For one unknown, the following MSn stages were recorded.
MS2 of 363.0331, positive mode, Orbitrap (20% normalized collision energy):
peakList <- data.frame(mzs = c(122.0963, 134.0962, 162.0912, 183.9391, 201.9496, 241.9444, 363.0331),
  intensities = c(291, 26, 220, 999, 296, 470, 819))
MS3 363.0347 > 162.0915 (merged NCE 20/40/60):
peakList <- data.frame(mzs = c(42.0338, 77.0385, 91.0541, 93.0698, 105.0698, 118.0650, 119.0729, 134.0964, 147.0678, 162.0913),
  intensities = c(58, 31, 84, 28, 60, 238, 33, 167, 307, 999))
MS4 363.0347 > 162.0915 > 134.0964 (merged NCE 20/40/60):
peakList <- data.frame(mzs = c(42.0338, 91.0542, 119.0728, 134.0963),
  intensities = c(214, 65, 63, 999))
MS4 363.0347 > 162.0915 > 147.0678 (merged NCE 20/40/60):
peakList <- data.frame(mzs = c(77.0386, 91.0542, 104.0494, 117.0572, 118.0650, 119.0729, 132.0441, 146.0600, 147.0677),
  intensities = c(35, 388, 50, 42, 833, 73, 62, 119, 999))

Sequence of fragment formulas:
C16H16BrN2O3+ -(C6H4BrNO2)-> C10H12NO+ -(CO)-> C9H12N+
C16H16BrN2O3+ -(C6H4BrNO2)-> C10H12NO+ -(CH3)-> C9H9NO+
Adduct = [M+H]+
Formula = C16H15BrN2O3
Name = [methyl(3-methylphenyl)carbamoyl]methyl 5-bromopyridine-3-carboxylate
Smiles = Cc1cccc(N(C)C(=O)COC(=O)c2cncc(Br)c2)c1
